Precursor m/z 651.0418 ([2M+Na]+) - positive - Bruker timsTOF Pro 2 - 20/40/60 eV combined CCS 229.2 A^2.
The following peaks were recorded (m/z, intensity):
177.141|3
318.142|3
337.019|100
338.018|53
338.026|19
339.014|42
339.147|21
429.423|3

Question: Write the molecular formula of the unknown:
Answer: C12H15BrN2O3
